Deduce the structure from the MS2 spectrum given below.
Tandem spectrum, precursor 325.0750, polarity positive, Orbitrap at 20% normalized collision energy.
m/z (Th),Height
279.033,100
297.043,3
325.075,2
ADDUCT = [M+H]+
FORMULA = C15H14ClFN2O3
RDBE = 9
GROUPS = ester; ketone; benzene ring; pyrazole; aryl fluoride; aryl chloride
SMILES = Clc1cc(F)ccc1-n1nc(C(=O)OCC)c(C(C)=O)c1C
